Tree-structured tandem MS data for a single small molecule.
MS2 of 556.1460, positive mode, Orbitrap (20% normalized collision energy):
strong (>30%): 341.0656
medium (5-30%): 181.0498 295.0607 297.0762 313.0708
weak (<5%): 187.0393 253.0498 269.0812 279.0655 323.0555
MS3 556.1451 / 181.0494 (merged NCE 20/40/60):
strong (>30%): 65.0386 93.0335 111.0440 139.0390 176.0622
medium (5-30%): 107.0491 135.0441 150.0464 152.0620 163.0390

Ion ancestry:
C27H26NO12+, minus C18H17NO8 gives C9H9O4+
Adduct	[M+NH4]+
Formula	C27H22O12
Np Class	Shikimates and Phenylpropanoids / Lignans / Neolignans
Name	Lithospermic acid
Smiles	O=C(C=Cc1ccc(O)c2c1C(C(=O)O)C(c1ccc(O)c(O)c1)O2)OC(Cc1ccc(O)c(O)c1)C(=O)O
